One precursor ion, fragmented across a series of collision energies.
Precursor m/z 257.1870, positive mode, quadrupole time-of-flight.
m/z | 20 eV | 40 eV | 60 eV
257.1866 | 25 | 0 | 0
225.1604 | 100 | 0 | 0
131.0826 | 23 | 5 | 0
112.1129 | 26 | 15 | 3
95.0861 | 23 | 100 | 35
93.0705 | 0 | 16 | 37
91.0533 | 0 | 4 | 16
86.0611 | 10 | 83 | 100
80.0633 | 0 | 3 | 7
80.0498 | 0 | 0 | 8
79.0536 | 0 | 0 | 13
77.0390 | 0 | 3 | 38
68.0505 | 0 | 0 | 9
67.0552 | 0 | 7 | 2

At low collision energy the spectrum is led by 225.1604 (C12H21N2O2+); at high energy, 86.0611 (C4H8NO+) takes over.
- Precursor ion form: [M+H]+
- What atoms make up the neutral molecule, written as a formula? C13H24N2O3
- Proposed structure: O=C(NC1CC(C)(OC)C1(C)C)C1CNCCO1
